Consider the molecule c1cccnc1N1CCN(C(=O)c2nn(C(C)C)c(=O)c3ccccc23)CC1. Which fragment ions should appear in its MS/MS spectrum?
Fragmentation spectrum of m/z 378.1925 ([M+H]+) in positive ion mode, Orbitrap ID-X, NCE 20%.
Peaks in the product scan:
{121.0758[0.03] = C7H9N2+, 162.1025[0.03] = C9H12N3+, 215.0816[0.09] = C12H11N2O2+, 233.0921[0.41], 258.1235[0.10] = C14H16N3O2+, 336.1454[0.03] = C18H18N5O2+, 378.1917[1.00] = C21H24N5O2+}
